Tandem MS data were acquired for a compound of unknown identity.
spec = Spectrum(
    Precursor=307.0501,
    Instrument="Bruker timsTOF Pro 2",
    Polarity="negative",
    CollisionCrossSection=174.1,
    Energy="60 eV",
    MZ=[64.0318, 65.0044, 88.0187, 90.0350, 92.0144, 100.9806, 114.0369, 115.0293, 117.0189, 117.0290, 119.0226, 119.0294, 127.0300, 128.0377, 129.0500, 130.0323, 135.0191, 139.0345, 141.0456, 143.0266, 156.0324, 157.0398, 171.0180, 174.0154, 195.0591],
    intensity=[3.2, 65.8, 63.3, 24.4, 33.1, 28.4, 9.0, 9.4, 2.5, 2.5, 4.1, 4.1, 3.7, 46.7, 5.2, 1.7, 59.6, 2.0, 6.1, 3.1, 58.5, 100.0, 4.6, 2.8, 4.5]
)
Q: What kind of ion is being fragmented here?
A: [M-H]-
Q: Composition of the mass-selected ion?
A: C14H12ClN2O4-
Q: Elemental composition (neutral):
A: C14H13ClN2O4
Q: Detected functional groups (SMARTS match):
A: amide, pyridine, furan, aryl chloride
Q: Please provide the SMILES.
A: O=C(Nc1ccnc(OC2CCOC2)c1)c1ccoc1Cl
